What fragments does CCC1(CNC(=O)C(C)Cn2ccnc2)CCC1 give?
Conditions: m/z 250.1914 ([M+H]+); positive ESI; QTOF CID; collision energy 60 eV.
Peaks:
69.0447: 100 "C3H5N2+"; 77.0385: 2 "C6H5+"; 81.0697: 2 "C6H9+"; 86.0594: 75 "C4H8NO+"; 92.0489: 2 "C6H6N+"; 95.0236: 15; 97.1028: 2 "C7H13+"; 109.0769: 4 "C6H9N2+"; 117.0716: 2
CCS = 165.0
